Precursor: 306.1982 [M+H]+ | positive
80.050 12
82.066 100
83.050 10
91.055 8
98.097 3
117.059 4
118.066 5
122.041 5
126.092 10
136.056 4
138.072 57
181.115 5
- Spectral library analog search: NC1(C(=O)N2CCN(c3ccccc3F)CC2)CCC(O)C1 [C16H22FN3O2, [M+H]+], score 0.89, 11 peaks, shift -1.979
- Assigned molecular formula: C17H24FN3O
- Which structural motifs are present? amide; secondary amine; aniline nitrogen; benzene ring; piperidine; piperazine; aryl fluoride
- 2D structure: O=C(CC1CCNCC1)N1CCN(c2ccccc2F)CC1
- Which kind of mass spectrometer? Bruker timsTOF Pro 2
- Which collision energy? 60 eV
- CCS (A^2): 178.9
